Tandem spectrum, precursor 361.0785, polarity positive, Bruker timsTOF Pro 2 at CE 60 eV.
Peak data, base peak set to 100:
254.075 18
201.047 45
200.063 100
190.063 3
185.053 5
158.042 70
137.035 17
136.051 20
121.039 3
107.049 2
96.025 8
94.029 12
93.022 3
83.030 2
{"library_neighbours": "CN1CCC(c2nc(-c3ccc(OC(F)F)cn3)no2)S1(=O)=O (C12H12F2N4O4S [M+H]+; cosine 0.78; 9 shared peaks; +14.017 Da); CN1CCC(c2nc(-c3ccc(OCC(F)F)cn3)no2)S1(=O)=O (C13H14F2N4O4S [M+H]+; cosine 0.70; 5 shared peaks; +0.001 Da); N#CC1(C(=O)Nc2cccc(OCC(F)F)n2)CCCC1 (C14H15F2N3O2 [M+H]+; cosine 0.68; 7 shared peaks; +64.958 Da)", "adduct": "[M+H]+", "neutral_mass": "360.0704", "formula": "C13H14F2N4O4S", "precursor_ion": "C13H15F2N4O4S+", "fragments": "200.063 C8H8F2N3O+; 158.042 C7H6F2NO+; 136.051 C6H6N3O+", "smiles": "CN1CCC(c2nc(-c3cc(OCC(F)F)ccn3)no2)S1(=O)=O"}
